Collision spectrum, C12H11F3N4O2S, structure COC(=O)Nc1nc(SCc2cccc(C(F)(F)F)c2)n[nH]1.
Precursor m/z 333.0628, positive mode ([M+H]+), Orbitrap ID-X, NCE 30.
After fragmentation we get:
130.0303	39
141.0507	3	C8H7F2+
159.0412	100	C8H6F3+
173.0570	9
249.0600	5	C11H10FN4S+
269.0663	12	C11H11F2N4S+
313.0565	15	C12H11F2N4O2S+
333.0625	10	C12H12F3N4O2S+
